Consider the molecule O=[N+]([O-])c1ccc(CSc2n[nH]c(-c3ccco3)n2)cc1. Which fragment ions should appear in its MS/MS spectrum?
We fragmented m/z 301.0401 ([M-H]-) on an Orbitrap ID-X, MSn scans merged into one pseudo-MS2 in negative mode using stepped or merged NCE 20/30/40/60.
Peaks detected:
**DOMINANT [>30%]** 164.9996; 301.0393
**INTERMEDIATE [5-30%]** 136.9937; 79.0187; 57.9754; 135.9860; 107.9911; 81.9754
